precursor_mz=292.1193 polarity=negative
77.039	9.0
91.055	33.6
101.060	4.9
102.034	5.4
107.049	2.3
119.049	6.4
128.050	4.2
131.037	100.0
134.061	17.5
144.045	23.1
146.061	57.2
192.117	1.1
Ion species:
[M-H]-
Formulas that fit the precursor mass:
C15H19NO5 (+0.9 ppm), C13H21F2NO2S (+1.6 ppm), C9H20N5O4P (+4.4 ppm), C8H16FN7O4 (+6.1 ppm); 23 CHNOPSFCl formulas within 10 ppm
What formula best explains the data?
C15H19NO5
Detected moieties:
carboxylic acid; amide; benzene ring
Structure, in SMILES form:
O=C(O)CNC(=O)c1ccccc1COC1CCOCC1
Substance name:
2-({2-[(oxan-4-yloxy)methyl]phenyl}formamido)acetic acid
Instrument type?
Bruker timsTOF Pro 2
Collision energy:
40 eV
CCS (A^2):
182.8
